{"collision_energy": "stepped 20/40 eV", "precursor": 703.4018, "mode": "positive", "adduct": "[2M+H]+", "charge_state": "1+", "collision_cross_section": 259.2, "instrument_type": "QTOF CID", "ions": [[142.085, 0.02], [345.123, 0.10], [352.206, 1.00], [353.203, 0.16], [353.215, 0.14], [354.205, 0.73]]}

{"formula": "C20H30ClNO2", "groups": "amide, alcohol, benzene ring, piperidine, aryl chloride", "smiles": "CCCC1(O)CCN(C(=O)CC(C)(C)Cc2ccc(Cl)cc2)CC1"}
